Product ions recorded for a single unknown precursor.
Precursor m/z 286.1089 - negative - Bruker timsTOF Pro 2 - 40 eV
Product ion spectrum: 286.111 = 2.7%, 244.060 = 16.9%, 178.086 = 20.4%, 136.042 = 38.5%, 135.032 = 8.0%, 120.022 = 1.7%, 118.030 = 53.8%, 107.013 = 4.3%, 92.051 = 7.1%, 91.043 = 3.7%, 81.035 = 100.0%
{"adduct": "[M-H]-", "neutral_mass": "287.1158", "precursor_ion": "C16H16NO4-", "fragments": "244.060 C13H10NO4-; 178.086 C10H12NO2-; 135.032 C7H5NO2-; 118.030 C7H4NO-; 107.013 C6H3O2-; 92.051 C6H6N-; 91.043 C6H5N-; 81.035 C5H5O-", "neutral_losses": "C3H6 (propene) to 244.060", "formula": "C16H17NO4", "rdbe": "9", "groups": "ester; amide; benzene ring; furan", "smiles": "Cc1ccc(C(=O)Nc2ccc(C(=O)OC(C)C)cc2)o1", "name": "propan-2-yl 4-(5-methylfuran-2-amido)benzoate"}
